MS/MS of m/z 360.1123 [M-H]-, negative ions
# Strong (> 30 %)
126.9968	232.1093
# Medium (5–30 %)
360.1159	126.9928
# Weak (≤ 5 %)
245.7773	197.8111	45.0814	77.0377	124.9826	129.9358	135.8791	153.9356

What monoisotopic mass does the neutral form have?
361.1193
Deduce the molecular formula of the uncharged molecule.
C18H20ClN3O3
Structure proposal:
CC1Cc2c(C(=O)N3CC(Oc4ccccc4Cl)C3)n[nH]c2C(C)O1
Instrument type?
Bruker timsTOF Pro 2
Energy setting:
stepped 20/40/60 eV
CCS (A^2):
204.1
